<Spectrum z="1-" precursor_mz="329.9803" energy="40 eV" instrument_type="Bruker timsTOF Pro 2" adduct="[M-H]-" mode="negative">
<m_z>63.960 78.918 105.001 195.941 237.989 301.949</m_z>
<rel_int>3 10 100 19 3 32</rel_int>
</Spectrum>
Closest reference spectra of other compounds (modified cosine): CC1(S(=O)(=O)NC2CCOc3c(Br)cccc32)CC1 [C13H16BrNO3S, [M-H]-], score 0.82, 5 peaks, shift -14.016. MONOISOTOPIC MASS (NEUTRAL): 330.9878. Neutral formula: C12H14BrNO3S. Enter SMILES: O=S(=O)(NC1CCOc2c(Br)cccc21)C1CC1. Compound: N-(8-bromo-3,4-dihydro-2H-1-benzopyran-4-yl)cyclopropanesulfonamide.
